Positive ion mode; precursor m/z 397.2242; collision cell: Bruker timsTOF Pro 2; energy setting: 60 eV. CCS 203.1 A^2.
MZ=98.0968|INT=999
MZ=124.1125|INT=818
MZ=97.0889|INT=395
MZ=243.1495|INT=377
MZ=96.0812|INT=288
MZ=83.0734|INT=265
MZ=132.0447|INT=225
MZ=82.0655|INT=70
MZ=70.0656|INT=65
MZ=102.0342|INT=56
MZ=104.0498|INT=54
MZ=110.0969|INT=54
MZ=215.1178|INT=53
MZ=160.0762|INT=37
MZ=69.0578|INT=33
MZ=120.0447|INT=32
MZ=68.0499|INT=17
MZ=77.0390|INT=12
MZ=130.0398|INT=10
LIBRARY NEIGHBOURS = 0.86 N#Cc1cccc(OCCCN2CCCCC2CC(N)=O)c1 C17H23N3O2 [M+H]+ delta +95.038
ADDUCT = [M+H]+
CANDIDATE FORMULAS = C19H37FO3S2 (+0.3 ppm), C22H28N4O3 (+2.0 ppm), C21H33ClN2O3 (-2.6 ppm), C22H36O2S2 (+3.2 ppm), C15H25FN10O2 (+5.9 ppm); 63 CHNOPSFCl formulas within 10 ppm
FORMULA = C22H28N4O3
PRECURSOR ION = C22H29N4O3+
GROUPS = tertiary amine, nitrile, benzene ring, piperidine
SMILES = N#Cc1cccc(OCCCN2CCCCC2c2nnc(C3CCOCC3)o2)c1
